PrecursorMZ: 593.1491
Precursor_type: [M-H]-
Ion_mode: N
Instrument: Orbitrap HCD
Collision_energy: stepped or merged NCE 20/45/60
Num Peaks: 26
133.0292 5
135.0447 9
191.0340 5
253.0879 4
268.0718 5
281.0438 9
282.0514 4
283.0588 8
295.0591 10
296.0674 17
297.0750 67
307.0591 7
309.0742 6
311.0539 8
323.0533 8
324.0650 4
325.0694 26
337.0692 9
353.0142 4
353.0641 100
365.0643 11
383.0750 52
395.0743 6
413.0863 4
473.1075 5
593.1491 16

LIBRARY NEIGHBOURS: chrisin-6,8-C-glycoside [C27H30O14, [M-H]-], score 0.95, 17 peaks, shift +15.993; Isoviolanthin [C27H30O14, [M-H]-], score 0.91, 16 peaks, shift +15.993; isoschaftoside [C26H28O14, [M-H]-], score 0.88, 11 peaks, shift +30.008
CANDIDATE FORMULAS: C26H24F5N6O3P (-0.7 ppm), C22H35ClF3N2O7PS (+3.5 ppm), C27H30O15 (-3.5 ppm), C19H31ClF4N8O3S2 (-3.6 ppm); 446 CHNOPSFCl formulas within 5 ppm
FORMULA: C27H30O15
SMILES: O=c1c(-c2ccc(O)cc2)coc2c(C3OC(CO)C(O)C(O)C3O)c(O)c(C3OC(CO)C(O)C(O)C3O)c(O)c12
NAME: Paniculatin
MAIN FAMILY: Rutaceae
